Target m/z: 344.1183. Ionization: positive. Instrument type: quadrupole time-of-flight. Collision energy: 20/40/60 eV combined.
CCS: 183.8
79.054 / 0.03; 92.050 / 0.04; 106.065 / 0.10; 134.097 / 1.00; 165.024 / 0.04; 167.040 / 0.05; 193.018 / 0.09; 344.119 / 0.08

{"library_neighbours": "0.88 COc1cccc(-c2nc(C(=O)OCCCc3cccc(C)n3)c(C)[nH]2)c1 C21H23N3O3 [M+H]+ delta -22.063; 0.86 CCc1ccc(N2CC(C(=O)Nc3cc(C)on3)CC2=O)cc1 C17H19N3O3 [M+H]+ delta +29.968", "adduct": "[M+H]+", "formula": "C16H17N5O2S", "fragments": "193.018 C7H5N4OS+, 167.040 C6H7N4S+, 165.024 C6H5N4S+, 134.097 C9H12N+, 106.065 C7H8N+, 92.050 C6H6N+", "smiles": "c1ccc(C)nc1CCCOC(=O)c1sc(-c2nnc[nH]2)nc1C"}
